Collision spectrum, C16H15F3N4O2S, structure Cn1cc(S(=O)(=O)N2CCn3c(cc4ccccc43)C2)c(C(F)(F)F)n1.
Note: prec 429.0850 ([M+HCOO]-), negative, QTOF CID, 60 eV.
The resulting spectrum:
mz <- c(109.021, 129.024, 149.033, 241.008)
height <- c(25, 19, 100, 11)
Collision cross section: 201.3
